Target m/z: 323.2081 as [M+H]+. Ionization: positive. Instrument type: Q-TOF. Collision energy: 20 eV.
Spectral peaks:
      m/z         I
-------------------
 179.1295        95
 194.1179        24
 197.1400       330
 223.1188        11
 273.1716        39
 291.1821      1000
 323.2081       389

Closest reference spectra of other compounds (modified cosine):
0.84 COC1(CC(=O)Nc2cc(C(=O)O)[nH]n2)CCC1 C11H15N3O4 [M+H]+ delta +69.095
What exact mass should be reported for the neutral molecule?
322.2005
Which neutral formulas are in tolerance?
C16H26N4O3 (+1.0 ppm), C14H31N2O4P (-4.1 ppm), C14H25F3N4O (+8.6 ppm); 18 CHNOPSFCl formulas within 10 ppm
Provide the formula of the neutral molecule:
C16H26N4O3
Exercise: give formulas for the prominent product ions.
291.1821 C15H23N4O2+, 273.1716 C15H21N4O+, 197.1400 C9H17N4O+, 179.1295 C9H15N4+
RDB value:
6
Proposed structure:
COC1(CC(=O)N2CCCC(O)(Cc3nncn3C)C2)CCC1
